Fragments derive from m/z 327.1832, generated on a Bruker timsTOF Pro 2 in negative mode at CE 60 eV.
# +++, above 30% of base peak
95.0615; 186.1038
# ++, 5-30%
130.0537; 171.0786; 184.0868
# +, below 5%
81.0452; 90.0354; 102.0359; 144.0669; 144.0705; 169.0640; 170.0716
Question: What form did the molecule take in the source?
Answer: [M-H]-
Question: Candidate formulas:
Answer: C18H24N4O2 (+1.7 ppm), C17H29ClN2O2 (-3.9 ppm), C15H28N4O2S (-8.6 ppm), C14H20N10 (+9.9 ppm); 30 CHNOPSFCl formulas within 10 ppm
Question: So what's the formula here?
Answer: C18H24N4O2
Question: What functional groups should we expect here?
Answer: amide, primary amine, benzene ring, pyrazole
Question: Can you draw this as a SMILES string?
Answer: Cc1cc(C)n(-c2cccc(NC(=O)C(N)C3CCOCC3)c2)n1
